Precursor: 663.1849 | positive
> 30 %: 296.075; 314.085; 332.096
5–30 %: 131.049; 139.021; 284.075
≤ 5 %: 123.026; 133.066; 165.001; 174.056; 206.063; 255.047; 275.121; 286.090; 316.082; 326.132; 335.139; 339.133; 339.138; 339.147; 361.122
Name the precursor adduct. [2M+H]+. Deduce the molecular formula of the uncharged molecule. C17H17NO4S. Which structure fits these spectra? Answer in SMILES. C1COCc2cc(C(=O)NCCc3cccc(C(=O)O)c3)sc21. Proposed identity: 3-[2-({4H,6H,7H-thieno[3,2-c]pyran-2-yl}formamido)ethyl]benzoic acid. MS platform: Bruker timsTOF Pro 2. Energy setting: stepped 20/40/60 eV. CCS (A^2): 241.6.
